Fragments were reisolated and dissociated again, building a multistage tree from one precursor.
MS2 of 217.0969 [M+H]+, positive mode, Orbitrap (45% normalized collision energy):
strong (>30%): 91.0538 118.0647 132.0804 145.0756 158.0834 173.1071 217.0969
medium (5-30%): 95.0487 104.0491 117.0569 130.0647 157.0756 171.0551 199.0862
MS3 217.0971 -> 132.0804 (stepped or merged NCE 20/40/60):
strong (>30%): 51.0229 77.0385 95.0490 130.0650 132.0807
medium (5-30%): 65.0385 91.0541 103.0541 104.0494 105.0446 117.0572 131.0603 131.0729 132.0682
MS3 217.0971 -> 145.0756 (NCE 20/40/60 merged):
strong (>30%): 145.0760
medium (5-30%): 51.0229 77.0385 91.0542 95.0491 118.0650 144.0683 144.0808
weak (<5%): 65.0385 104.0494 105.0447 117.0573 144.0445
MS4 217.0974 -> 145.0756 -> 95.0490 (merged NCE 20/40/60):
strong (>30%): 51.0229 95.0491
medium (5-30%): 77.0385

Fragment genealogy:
C12H13N2O2+ -(C3H4O2)-> C9H9N2+
1. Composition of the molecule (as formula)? C12H12N2O2
2. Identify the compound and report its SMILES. CCc1c(C(=O)O)cnn1-c1ccccc1
